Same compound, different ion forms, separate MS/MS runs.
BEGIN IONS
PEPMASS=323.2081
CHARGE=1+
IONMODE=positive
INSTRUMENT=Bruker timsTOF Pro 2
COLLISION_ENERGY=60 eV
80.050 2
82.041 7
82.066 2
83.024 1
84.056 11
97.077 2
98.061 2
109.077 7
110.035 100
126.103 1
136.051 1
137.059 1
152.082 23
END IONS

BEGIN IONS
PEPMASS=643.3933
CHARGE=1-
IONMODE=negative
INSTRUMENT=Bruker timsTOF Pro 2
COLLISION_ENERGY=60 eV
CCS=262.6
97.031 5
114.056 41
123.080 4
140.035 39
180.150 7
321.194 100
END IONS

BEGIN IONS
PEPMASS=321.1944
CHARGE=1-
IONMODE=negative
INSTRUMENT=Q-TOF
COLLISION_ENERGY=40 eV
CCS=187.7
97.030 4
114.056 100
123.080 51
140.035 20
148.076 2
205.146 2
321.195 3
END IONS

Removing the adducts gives 322.2008 from 323.2081 as [M+H]+; 322.2003 from 643.3933 as [2M-H]-; 322.2017 from 321.1944 as [M-H]-.
FORMULA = C16H26N4O3
FRAGMENTS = from the [M+H]+ precursor, 152.082 C7H10N3O+; 109.077 C6H9N2+
SMILES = CC(C)Cn1ncc(NC(=O)NC2CC(C(=O)O)C2)c1C(C)C
NAME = (1r,3r)-3-({[1-(2-methylpropyl)-5-(propan-2-yl)-1H-pyrazol-4-yl]carbamoyl}amino)cyclobutane-1-carboxylic acid
